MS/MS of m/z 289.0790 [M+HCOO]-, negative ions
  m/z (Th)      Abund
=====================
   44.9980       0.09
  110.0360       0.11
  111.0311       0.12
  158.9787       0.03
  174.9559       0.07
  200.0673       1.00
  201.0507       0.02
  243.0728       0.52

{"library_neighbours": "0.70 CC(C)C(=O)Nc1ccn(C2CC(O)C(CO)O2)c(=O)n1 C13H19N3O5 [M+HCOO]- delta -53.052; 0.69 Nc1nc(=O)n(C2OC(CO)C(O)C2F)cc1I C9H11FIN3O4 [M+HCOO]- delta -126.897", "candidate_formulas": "C8H12N4O5 (+0.1 ppm), C14H10F2N2 (-1.7 ppm), C9H16N4S2 (-3.4 ppm); 8 CHNOPSFCl formulas within 5 ppm", "formula": "C8H12N4O5", "fragments": "243.0728 C8H11N4O5-; 200.0673 C7H10N3O4-; 111.0311 C3H3N4O-; 110.0360 C4H4N3O-", "class": "Carbohydrates and carbohydrate conjugates", "np_class": "Carbohydrates / Nucleosides / Purine nucleos(t)ides", "name": "5-azacytidine", "smiles": "Nc1ncn(C2OC(CO)C(O)C2O)c(=O)n1", "reported_from": "Streptomyces sparsogenes", "instrument": "Orbitrap ID-X", "collision_energy": "NCE 15"}
